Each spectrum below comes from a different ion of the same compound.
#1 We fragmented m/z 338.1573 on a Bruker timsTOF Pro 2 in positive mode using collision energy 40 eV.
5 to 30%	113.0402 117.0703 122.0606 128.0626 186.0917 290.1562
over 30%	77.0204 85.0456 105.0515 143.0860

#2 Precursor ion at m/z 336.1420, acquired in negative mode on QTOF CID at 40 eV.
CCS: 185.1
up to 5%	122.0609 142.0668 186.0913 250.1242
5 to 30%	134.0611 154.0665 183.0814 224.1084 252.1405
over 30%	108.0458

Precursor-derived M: 337.1500 from 338.1573 as [M+H]+; 337.1493 from 336.1420 as [M-H]-.
Q: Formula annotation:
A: C18H21F2NO3
Q: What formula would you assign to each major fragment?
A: from the [M-H]- precursor, 250.1242 C17H16NO-, 224.1084 C15H14NO-, 134.0611 C8H8NO-, 122.0609 C7H8NO-, 108.0458 C6H6NO-
Q: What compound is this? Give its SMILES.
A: CC1(C(=O)N2CCC(c3ccccc3C(=O)O)CC2)CC(F)(F)C1
